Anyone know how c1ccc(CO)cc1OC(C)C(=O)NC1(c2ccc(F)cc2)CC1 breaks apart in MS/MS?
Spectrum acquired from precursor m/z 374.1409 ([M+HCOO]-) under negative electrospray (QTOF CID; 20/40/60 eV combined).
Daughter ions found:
(328.1358,96%) "C19H19FNO3-"
(256.1144,100%) "C16H15FNO-"
(236.1103,4%)
(224.0863,4%) "C15H11FN-"
(123.0456,70%) "C7H7O2-"
(105.0364,3%)
(93.0353,4%)
(93.0324,3%)
